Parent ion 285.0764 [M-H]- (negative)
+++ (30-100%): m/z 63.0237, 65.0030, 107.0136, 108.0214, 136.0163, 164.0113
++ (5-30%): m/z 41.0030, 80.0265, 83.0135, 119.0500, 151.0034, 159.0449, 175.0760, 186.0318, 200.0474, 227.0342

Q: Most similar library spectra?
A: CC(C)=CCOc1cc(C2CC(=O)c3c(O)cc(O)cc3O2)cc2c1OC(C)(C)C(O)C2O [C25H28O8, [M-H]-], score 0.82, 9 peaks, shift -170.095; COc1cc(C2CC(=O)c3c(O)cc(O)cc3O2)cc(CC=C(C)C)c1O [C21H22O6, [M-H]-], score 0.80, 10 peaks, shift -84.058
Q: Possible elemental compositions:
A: C16H14O5 (-1.6 ppm), C17H18S2 (-4.6 ppm), C10H20Cl2N2O3 (-5.0 ppm); 23 CHNOPSFCl formulas within 5 ppm
Q: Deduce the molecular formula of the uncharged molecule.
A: C16H14O5
Q: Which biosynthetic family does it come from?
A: Shikimates and Phenylpropanoids; Flavonoids; Flavanones
Q: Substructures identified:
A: ketone, phenol, methoxy, benzene ring
Q: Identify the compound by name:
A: Isosakuranetin
Q: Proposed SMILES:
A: COc1ccc(C2CC(=O)c3c(O)cc(O)cc3O2)cc1
Q: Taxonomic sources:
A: Chromolaena odorata, Artemisia campestris, Populus tremuloides, Populus grandidentata and 30 more
Q: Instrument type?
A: Orbitrap ID-X
Q: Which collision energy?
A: 60% (normalized)
